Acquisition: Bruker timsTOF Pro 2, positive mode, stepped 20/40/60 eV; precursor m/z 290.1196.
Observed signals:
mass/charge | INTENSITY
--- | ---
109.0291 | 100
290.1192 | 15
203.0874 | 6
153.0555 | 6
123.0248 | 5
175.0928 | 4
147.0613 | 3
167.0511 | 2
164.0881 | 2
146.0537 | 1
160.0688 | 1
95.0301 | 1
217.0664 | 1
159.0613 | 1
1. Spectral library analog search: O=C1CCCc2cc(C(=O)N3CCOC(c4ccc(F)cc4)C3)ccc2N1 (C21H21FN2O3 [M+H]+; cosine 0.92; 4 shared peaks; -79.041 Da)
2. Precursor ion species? [M+H]+
3. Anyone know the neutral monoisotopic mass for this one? 289.1114
4. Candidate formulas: C10H22Cl2FN3O (-0.3 ppm), C16H16FNO3 (+3.1 ppm), C14H18F3NS (+3.9 ppm), C14H13F2N5 (-5.5 ppm), C19H15NO2 (+7.1 ppm); 28 CHNOPSFCl formulas within 10 ppm
5. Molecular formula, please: C16H16FNO3
6. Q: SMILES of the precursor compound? Cc1occc1C(=O)N1CCOC(c2ccc(F)cc2)C1
7. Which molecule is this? 2-(4-fluorophenyl)-4-(2-methylfuran-3-carbonyl)morpholine
